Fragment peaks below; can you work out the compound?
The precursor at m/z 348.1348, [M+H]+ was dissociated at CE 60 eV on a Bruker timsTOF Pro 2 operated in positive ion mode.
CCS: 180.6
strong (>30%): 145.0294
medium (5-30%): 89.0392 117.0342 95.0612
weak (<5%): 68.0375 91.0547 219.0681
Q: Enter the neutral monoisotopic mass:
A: 347.1270
Q: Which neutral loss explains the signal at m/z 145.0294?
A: C11H13N3O
Q: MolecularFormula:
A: C20H17N3O3
Q: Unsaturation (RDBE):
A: 14
Q: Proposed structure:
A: O=C(Nc1cccc(OCCn2ccnc2)c1)c1coc2ccccc12
